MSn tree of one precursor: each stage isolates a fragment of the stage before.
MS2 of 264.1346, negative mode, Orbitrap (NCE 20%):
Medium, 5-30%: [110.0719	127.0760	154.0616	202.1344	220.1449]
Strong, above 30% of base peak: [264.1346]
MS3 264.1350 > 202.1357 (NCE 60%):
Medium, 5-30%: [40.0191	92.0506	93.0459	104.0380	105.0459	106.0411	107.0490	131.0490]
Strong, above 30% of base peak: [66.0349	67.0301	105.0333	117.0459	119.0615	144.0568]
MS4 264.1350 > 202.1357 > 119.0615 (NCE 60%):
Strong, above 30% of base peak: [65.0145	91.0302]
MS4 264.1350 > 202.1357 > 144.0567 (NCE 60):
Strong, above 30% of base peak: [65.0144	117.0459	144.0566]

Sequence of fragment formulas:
C13H18N3O3- -(CH2O3)-> C12H16N3- -(C4H10)-> C8H6N3-
{"adduct": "[M-H]-", "formula": "C13H19N3O3", "smiles": "CC1(C)CC(C(=O)NC(Cc2cnc[nH]2)C(=O)O)C1"}
